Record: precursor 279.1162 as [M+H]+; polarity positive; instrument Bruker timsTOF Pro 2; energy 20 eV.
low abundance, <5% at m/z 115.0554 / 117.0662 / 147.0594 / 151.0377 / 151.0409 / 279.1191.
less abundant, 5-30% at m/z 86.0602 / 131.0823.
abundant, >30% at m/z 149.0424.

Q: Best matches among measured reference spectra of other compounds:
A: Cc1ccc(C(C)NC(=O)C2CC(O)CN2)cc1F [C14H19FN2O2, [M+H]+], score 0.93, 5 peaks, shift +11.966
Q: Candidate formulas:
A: C14H18N2O2S (+0.1 ppm), C13H20ClFO3 (+1.5 ppm), C12H20FO4P (+2.2 ppm), C12H23O3PS (-5.9 ppm), C10H18N2O7 (-8.9 ppm); 28 CHNOPSFCl formulas within 10 ppm
Q: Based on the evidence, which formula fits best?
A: C14H18N2O2S
Q: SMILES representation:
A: O=C(NC1CCSc2ccccc21)C1CC(O)CN1
